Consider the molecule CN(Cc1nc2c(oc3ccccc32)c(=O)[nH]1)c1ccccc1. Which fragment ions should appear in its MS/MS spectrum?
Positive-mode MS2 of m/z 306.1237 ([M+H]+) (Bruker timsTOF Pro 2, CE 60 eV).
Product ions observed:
TALL (above 30% of base peak): 106.065 [C7H8N+] 120.081 [C8H10N+] | MEDIUM (5-30%): 77.039 [C6H5+] 79.054 [C6H7+] 89.038 [C7H5+] 91.054 [C7H7+] 104.050 [C7H6N+] 105.057 [C7H7N+] 114.034 116.050 141.045 [C9H5N2+] 144.044 169.041 [C10H5N2O+] 170.024 [C10H4NO2+] 172.040 | SHORT (below 5%): 102.034 [C7H4N+] 103.054 [C8H7+] 118.066 [C8H8N+] 171.056 [C10H7N2O+] 218.084
Collision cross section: 172.7
